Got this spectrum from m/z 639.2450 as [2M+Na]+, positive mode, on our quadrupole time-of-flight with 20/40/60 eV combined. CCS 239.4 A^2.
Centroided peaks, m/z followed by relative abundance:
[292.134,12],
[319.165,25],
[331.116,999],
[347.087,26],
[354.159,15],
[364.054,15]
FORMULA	C17H16N4O2
